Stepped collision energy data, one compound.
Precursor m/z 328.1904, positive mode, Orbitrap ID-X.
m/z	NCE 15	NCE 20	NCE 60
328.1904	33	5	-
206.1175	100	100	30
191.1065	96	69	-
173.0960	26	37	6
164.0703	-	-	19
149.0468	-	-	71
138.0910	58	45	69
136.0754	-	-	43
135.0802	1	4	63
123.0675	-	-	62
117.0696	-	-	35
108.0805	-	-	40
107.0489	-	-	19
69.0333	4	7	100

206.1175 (C12H16NO2+) is most intense at low collision energy but is overtaken by 69.0333 (C4H5O+) at high collision energy.
Adduct: [M+H]+
Fragments: 206.1175 C12H16NO2+; 191.1065 C12H15O2+; 173.0960 C12H13O+; 164.0703 C9H10NO2+; 149.0468 C8H7NO2+; 138.0910 C8H12NO+; 136.0754 C8H10NO+; 135.0802 C9H11O+
Formula: C20H25NO3
Smiles: CCc1ccc(OCCCC(=O)Nc2cc(C)ccc2OC)cc1
